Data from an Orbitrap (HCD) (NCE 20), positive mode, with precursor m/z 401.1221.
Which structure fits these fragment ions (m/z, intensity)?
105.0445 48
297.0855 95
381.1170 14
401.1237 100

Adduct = [M+H]+
Candidate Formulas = C20H15F3N4O2 (+0.3 ppm), C15H16ClF3N8 (+2.4 ppm), C16H22FN4O3PS (+3.5 ppm), C25H20O3S (+3.8 ppm), C14H20N6O6S (-4.2 ppm); 96 CHNOPSFCl formulas within 5 ppm
Formula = C20H15F3N4O2
Fragments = 381.1170 C20H15F2N4O2+; 297.0855 C14H12F3N2O2+; 105.0445 C6H5N2+
Neutral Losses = FH (hydrogen fluoride) to 381.1170
Smiles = CC(=O)C1=C(C)N(c2cccc(C(F)(F)F)c2)C(=O)NC1c1ccc(C#N)nc1
